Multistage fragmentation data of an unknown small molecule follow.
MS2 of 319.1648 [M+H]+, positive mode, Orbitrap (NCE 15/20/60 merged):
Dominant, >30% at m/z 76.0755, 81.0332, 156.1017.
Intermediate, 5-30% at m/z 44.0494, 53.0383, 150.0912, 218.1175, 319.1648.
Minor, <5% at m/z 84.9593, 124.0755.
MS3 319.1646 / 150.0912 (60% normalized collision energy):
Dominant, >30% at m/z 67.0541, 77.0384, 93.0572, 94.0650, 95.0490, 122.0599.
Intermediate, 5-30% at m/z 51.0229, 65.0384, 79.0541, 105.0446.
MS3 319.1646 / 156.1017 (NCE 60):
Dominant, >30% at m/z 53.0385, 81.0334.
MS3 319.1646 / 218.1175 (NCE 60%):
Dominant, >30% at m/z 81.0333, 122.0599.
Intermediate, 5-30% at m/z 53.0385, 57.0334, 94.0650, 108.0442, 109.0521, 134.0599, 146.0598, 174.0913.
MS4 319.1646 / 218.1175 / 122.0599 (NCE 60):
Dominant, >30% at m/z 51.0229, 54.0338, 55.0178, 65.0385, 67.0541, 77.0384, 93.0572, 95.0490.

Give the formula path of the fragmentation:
C17H23N2O4+, minus C9H9NO2 gives C8H14NO2+
Question: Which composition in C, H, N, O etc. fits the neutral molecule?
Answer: C17H22N2O4
Question: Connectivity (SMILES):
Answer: CCOc1ccc(NC(=O)N(CCOC)Cc2ccoc2)cc1
